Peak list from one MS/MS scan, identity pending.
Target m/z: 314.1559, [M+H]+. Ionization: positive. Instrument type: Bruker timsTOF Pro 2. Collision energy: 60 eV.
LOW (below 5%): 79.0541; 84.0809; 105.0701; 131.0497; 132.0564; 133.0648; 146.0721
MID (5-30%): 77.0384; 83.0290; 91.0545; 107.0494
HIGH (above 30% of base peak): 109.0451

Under [M+H]+, neutral M equals 314.1559 - 1.0073 = 313.1486 Da.
Accurate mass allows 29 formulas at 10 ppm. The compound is C19H20FNO2 (+2.6 ppm, 10 rings plus double bonds).
Interpretation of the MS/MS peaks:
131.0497 C9H7O+, loss of C10H14FNO
109.0451 C7H6F+, loss of C12H15NO2; fluorobenzyl
107.0494 C7H7O+, loss of C12H14FNO
105.0701 C8H9+, loss of C11H12FNO2
91.0545 C7H7+, loss of C12H14FNO2; benzyl/tropylium
84.0809 C5H10N+, loss of C14H11FO2; tetrahydropyridinium (piperidine type)
77.0384 C6H5+, loss of C13H16FNO2; phenyl
Taken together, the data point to O=C(Cc1ccccc1F)N1CCC(c2ccc(O)cc2)CC1 (C19H20FNO2).
